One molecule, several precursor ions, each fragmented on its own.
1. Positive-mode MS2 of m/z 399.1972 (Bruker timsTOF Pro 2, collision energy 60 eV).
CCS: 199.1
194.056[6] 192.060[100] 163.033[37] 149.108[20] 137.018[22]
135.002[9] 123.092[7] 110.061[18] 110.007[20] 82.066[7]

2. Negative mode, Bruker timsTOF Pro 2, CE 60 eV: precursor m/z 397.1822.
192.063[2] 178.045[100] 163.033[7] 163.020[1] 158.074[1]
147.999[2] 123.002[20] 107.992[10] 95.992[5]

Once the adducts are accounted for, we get 398.1899 from 399.1972 as [M+H]+; 398.1895 from 397.1822 as [M-H]-.
{"formula": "C20H26N6OS", "fragments": "from the [M-H]- precursor, 178.045 C8H8N3S-, 163.033 C8H7N2S-", "smiles": "CCc1nc(NCC2CC(=O)N(C)C2c2c(C)nn(C)c2C)c2ccsc2n1"}
